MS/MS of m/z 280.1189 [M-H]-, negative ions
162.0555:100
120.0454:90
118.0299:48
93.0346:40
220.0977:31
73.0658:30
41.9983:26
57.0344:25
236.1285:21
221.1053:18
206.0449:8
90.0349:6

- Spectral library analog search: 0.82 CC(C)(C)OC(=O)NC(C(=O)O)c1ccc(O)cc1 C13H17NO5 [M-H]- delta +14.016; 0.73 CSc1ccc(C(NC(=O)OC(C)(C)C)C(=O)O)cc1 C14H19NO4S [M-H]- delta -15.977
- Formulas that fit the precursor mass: C12H21F2NO2S (+0.2 ppm), C14H19NO5 (-0.5 ppm), C10H15F4N5 (-0.6 ppm), C15H23NS2 (-3.6 ppm), C11H20FNO6 (-4.6 ppm); 9 CHNOPSFCl formulas within 5 ppm
- Give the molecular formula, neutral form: C14H19NO5
- Fragment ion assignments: 220.0977 C12H14NO3-, 162.0555 C9H8NO2-, 120.0454 C7H6NO-, 118.0299 C7H4NO-, 93.0346 C6H5O-, 73.0658 C4H9O-, 57.0344 C3H5O-, 41.9983 CNO-
- Number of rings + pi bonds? 6
- Molecule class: Carboxylic acids and derivatives
- Top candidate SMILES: COc1ccccc1C(NC(=O)OC(C)(C)C)C(=O)O
- Which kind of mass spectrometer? Orbitrap ID-X, MSn scans merged into one pseudo-MS2
- Collision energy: stepped or merged NCE 15/20/40/60
